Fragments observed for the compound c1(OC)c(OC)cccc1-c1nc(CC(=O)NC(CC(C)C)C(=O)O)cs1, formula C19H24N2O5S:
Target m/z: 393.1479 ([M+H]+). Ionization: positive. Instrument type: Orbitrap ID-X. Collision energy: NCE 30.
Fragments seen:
masses: [86.0963,234.0583,262.0528,280.0639,347.1419,393.1473]
heights: [9,100,40,18,34,10]
